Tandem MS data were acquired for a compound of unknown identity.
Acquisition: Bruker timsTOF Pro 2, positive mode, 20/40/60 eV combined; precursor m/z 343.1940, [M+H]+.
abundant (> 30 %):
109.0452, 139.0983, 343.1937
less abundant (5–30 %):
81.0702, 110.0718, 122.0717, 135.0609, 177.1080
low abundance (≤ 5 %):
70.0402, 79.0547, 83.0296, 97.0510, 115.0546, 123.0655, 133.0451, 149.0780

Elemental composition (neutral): C19H23FN4O
What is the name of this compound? N-[(4-cyclopropyl-4H-1,2,4-triazol-3-yl)methyl]-1-(3-fluorophenyl)cyclohexane-1-carboxamide
Enter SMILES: O=C(NCc1nncn1C1CC1)C1(c2cccc(F)c2)CCCCC1
